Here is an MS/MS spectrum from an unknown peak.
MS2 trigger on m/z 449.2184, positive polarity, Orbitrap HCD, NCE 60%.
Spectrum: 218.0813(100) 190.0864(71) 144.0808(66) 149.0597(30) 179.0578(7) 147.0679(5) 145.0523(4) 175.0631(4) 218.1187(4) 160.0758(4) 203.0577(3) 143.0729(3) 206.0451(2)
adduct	[M+H]+
neutral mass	448.2111
precursor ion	C25H29N4O4+
fragments	218.0813 C12H12NO3+; 190.0864 C11H12NO2+; 147.0679 C9H9NO+; 145.0523 C9H7NO+; 144.0808 C10H10N+
formula	C25H28N4O4
rdbe	14
class	Organic acids and derivatives > Carboxylic acids and derivatives
groups	amide, methoxy, benzene ring, indole
smiles	c12c(OC)ccc(OC)c1cc(C(=O)NC(C)C(=O)NCCc1c[nH]c3ccccc13)n2C
